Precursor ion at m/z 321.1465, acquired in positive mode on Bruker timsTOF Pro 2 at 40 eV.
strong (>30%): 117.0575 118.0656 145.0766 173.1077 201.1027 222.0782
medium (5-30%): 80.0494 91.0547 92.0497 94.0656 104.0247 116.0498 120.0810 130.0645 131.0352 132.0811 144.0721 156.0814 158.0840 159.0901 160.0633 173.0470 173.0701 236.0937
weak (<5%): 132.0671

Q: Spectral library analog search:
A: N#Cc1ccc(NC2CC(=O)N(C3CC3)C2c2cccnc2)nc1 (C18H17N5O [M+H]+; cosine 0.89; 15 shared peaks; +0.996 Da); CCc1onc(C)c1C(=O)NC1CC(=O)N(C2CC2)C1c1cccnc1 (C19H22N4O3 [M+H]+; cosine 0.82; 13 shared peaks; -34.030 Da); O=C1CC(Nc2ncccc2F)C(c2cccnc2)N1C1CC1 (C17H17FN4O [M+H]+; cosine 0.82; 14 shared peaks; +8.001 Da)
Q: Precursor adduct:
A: [M+H]+
Q: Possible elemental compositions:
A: C11H21ClF4N4 (+0.4 ppm), C17H16N6O (+2.1 ppm), C16H29ClS2 (-2.2 ppm), C9H20F4N6S (-4.4 ppm); 47 CHNOPSFCl formulas within 10 ppm
Q: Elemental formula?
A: C17H16N6O
Q: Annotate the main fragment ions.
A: 222.0782 C12H8N5+; 201.1027 C12H13N2O+; 173.1077 C11H13N2+; 145.0766 C9H9N2+; 120.0810 C8H10N+; 118.0656 C8H8N+; 117.0575 C8H7N+; 92.0497 C6H6N+
Q: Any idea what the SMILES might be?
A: N#Cc1cnc(NC2CC(=O)N(C3CC3)C2c2cccnc2)cn1
Q: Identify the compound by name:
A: 5-{[(2S,3R)-1-cyclopropyl-5-oxo-2-(pyridin-3-yl)pyrrolidin-3-yl]amino}pyrazine-2-carbonitrile
